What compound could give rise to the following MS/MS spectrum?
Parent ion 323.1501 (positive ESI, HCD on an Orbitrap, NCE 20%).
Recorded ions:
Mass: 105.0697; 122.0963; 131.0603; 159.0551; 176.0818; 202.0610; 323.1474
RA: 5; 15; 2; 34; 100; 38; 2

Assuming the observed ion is [M+H]+, M is 323.1501 - 1.0073 = 322.1428 Da.
Got 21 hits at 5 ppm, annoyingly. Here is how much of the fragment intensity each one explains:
C18H18N4O2 -0.5 ppm, 100%
C9H20FN8O2P -0.8 ppm, 82%
C13H19ClN8 +2.2 ppm, 63%
C15H19FN4O3 -4.0 ppm, 100%
C11H15FN10O +4.3 ppm, 80%
Result: C18H18N4O2 (-0.5 ppm, RDBE 12). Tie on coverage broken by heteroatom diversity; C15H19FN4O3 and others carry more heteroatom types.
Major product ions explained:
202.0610 C10H8N3O2+, loss of C8H11N
176.0818 C9H10N3O+, loss of C9H9NO
159.0551 C9H7N2O+, loss of C9H12N2O
122.0963 C8H12N+, loss of C10H7N3O2
105.0697 C8H9+, loss of C10H10N4O2
Explained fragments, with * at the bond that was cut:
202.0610 *C(=O)NCc1nccnc1-c1ccoc1
176.0818 *NCc1nccnc1-c1ccoc1
159.0551 *Cc1nccnc1-c1ccoc1
122.0963 *NCCc1ccccc1
What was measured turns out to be O=C(NCCc1ccccc1)NCc1nccnc1-c1ccoc1, i.e. C18H18N4O2.
